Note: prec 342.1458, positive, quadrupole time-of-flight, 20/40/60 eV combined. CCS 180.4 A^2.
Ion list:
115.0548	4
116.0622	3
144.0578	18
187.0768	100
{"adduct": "[M+H]+", "neutral_mass": "341.1376", "precursor_ion": "C18H20N3O4+", "fragments": "187.0768 C12H11O2+, 116.0622 C9H8+, 115.0548 C9H7+", "formula": "C18H19N3O4", "rdbe": "11", "groups": "amide, benzene ring, morpholine, furan", "smiles": "CC(C)c1ccc2occ(C(=O)N3CCOCC3c3ncon3)c2c1", "name": "3-(1,2,4-oxadiazol-3-yl)-4-[5-(propan-2-yl)-1-benzofuran-3-carbonyl]morpholine"}
